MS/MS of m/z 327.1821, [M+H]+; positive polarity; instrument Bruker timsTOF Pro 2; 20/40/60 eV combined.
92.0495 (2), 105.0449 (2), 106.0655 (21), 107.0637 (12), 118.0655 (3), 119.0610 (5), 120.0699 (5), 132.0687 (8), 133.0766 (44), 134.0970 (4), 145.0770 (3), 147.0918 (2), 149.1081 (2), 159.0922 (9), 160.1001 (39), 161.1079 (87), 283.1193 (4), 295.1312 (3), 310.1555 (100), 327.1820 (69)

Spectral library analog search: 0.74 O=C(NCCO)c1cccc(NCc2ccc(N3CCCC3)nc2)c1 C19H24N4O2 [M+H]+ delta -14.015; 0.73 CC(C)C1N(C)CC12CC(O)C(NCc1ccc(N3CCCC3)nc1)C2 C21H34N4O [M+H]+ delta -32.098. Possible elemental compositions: C13H25F3N4S (-1.2 ppm), C18H22N4O2 (+1.7 ppm), C14H30O6S (-4.6 ppm), C17H26O6 (+5.8 ppm); 34 CHNOPSFCl formulas within 10 ppm. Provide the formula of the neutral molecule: C18H22N4O2. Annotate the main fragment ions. 310.1555 C18H20N3O2+; 161.1079 C10H13N2+; 160.1001 C10H12N2+; 159.0922 C10H11N2+; 133.0766 C8H9N2+; 132.0687 C8H8N2+; 120.0699 C7H8N2+; 106.0655 C7H8N+. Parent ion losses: H3N (ammonia) to 310.1555. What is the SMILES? COc1ccc(C(N)=O)cc1NCc1ccc(N2CCCC2)nc1.
